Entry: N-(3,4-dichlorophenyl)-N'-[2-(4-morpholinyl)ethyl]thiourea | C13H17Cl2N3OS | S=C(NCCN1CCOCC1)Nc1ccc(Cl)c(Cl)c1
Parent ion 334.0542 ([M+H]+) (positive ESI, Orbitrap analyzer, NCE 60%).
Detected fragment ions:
s [30-100%]: m/z 44.0492 [C2H6N+],61.0102,186.9822,246.9856 [C9H9Cl2N2S+]
m [5-30%]: m/z 114.0909 [C6H12NO+],152.0129,234.9363
